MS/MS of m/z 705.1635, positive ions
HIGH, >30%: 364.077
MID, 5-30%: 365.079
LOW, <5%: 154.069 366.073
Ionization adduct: [2M+Na]+
Neutral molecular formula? C14H19N3O3S2
Tentative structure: C1CC1c1nc(CS(=O)(=O)Cc2csc(C(C)(C)C)n2)no1
Which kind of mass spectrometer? Bruker timsTOF Pro 2
Collision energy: stepped 20/40/60 eV
Collision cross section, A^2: 259.3
